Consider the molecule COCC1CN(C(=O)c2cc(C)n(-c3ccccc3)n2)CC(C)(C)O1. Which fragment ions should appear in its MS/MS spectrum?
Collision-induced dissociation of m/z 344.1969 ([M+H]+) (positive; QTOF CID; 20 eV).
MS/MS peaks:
strong (>30%): 185.072 [C11H9N2O+] 272.140 [C15H18N3O2+] 344.197 [C19H26N3O3+]
medium (5-30%): 142.124 [C8H16NO+] 229.135 273.137 312.171 [C18H22N3O2+] 326.187 [C19H24N3O2+]
